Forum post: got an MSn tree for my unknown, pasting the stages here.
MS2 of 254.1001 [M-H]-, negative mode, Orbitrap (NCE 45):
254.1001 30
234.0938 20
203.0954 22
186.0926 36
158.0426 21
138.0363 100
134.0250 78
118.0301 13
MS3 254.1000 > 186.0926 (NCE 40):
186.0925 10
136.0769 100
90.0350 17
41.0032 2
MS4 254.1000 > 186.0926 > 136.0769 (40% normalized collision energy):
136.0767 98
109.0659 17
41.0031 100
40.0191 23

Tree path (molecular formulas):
C13H14F2NO2- -(CH2F2O)-> C12H12NO- -(C4H2)-> C8H10NO-
{"formula": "C13H15F2NO2", "smiles": "C1CCC(C(=O)Nc2ccc(OC(F)F)cc2)C1"}
